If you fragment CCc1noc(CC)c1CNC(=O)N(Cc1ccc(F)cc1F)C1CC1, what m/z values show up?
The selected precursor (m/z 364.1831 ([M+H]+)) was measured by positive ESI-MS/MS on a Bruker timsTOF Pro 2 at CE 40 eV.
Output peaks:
82.0666:2[C5H8N+] 110.0608:5 110.0972:4[C7H12N+] 125.0713:2[C6H9N2O+] 126.0921:17[C7H12NO+] 127.0359:100[C7H5F2+] 138.0923:4 181.0978:29[C9H13N2O2+]
